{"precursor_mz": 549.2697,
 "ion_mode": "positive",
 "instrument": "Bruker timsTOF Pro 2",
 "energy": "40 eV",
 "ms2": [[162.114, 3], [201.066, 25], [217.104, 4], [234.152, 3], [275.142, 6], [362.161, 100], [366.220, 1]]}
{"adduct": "[2M+H]+", "formula": "C15H18N2O3", "precursor_ion": "C30H37N4O6+", "smiles": "Cn1ccc2c(C(=O)NC3CC(O)C(O)C3)cccc21"}
